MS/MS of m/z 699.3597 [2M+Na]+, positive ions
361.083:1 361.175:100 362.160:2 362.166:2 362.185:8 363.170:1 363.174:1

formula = C18H22N6O
rdbe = 11
instrument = Bruker timsTOF Pro 2
collision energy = 20 eV
ccs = 264.6
